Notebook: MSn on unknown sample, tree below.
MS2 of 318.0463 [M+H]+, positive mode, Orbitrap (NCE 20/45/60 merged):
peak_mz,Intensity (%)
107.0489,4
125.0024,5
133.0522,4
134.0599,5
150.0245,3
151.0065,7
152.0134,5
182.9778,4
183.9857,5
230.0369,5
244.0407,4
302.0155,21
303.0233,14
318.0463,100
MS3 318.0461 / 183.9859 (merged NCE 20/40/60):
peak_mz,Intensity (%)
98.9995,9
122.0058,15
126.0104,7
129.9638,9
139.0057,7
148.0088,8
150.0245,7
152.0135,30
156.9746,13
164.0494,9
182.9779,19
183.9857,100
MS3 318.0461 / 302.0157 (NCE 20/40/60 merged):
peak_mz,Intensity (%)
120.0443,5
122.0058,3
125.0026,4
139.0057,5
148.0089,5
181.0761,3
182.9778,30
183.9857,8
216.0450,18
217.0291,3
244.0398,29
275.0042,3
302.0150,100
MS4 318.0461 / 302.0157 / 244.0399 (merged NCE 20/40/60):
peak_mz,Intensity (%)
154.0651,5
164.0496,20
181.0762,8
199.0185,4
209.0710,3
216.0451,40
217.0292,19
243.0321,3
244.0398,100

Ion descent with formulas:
C15H13ClN3OS+, minus CH4 gives C14H9ClN3OS+
Molecular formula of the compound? C15H12ClN3OS. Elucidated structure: c1cc(Cl)ccc1-n1c(-c2ccccc2OC)n[nH]c1=S.
